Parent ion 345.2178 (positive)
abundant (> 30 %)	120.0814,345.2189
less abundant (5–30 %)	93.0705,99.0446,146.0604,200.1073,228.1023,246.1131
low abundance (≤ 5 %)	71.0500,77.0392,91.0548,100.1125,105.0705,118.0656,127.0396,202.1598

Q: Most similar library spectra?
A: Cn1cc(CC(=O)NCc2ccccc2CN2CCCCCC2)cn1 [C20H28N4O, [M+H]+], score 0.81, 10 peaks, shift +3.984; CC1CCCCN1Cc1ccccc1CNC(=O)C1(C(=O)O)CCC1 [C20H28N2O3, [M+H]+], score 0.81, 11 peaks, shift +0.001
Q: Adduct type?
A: [M+H]+
Q: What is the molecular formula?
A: C20H28N2O3
Q: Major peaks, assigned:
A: 120.0814 C8H10N+; 99.0446 C5H7O2+; 93.0705 C7H9+
Q: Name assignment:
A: (1s,3s)-3-[({2-[(2-methylpiperidin-1-yl)methyl]phenyl}methyl)carbamoyl]cyclobutane-1-carboxylic acid
Q: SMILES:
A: CC1CCCCN1Cc1ccccc1CNC(=O)C1CC(C(=O)O)C1
Q: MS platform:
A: Bruker timsTOF Pro 2
Q: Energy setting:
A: stepped 20/40/60 eV
Q: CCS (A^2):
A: 182.1
